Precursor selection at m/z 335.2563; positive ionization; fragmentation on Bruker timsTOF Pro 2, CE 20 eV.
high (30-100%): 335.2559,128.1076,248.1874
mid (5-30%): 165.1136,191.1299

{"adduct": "[M+H]+", "neutral_mass": "334.2481", "formula": "C17H30N6O", "fragments": "248.1874 C13H22N5+; 191.1299 C10H15N4+; 165.1136 C8H13N4+; 128.1076 C7H14NO+", "smiles": "CC(CN1CCOCC1)N1CCN(c2ccnc(N(C)C)n2)CC1"}
